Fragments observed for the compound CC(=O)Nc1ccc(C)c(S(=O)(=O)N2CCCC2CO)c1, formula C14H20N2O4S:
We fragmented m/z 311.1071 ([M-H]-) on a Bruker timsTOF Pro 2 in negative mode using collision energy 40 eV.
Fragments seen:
mz,intensity
63.9630,33
64.9701,44
100.0764,83
106.0667,202
122.0616,418
132.0457,77
147.0689,483
148.0766,348
164.0373,40
164.0717,100
169.0206,69
170.0281,999
185.0393,410
212.0380,77
269.0965,71
CCS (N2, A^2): 167.9
